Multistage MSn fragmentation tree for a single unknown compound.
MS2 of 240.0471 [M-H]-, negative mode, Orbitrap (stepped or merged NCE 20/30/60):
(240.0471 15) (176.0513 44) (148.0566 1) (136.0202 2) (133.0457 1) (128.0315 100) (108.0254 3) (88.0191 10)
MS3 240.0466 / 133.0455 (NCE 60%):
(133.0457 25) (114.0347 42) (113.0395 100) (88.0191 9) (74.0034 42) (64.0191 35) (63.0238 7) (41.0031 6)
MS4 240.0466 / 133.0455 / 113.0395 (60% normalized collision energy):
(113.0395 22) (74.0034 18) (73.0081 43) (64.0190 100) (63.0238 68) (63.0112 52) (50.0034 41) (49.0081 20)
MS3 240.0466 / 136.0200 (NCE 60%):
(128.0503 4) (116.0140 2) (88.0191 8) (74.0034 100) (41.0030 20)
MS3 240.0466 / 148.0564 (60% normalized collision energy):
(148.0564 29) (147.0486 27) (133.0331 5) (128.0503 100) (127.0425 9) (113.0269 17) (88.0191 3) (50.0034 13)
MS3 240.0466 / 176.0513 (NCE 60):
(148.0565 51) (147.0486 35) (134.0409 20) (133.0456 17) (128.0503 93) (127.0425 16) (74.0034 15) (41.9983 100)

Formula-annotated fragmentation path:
C11H8F2NO3-, minus C4H5FO2 gives C7H3FNO-
C11H8F2NO3-, minus C2HFO3 gives C9H7FN-
C11H8F2NO3-, minus CHFO2 gives C10H7FNO-
{"formula": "C11H9F2NO3", "smiles": "O=C(O)C1(C(=O)Nc2c(F)cccc2F)CC1"}
